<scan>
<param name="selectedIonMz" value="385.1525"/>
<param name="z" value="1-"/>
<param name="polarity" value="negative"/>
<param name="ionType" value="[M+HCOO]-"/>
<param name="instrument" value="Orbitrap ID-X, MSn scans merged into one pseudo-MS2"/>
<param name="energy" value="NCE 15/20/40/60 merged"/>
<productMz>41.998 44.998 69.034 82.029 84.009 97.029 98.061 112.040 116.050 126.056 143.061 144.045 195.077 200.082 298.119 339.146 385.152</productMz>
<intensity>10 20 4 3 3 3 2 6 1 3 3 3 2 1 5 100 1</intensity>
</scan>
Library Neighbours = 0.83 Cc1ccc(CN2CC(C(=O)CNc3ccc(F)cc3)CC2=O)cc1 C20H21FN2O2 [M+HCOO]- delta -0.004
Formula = C18H20N4O3
Diagnostic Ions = 41.998 = cyanate
Smiles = O=C(Cc1c(C)noc1C)NCC(O)c1ccc(-n2cccn2)cc1
Name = 2-(3,5-dimethyl-1,2-oxazol-4-yl)-N-{2-hydroxy-2-[4-(1H-pyrazol-1-yl)phenyl]ethyl}acetamide
